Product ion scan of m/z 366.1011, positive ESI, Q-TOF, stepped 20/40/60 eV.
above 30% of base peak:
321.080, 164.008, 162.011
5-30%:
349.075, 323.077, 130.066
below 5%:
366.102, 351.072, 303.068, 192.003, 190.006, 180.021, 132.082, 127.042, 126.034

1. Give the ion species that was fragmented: [M+H]+
2. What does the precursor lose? H3N (ammonia) to 349.075, CH3NO (formamide (or NH3 + CO)) to 321.080
3. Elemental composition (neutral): C20H16ClN3O2
4. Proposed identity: (3S)-2-(7-chloroquinoline-2-carbonyl)-1,2,3,4-tetrahydroisoquinoline-3-carboxamide
5. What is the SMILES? NC(=O)C1Cc2ccccc2CN1C(=O)c1ccc2ccc(Cl)cc2n1
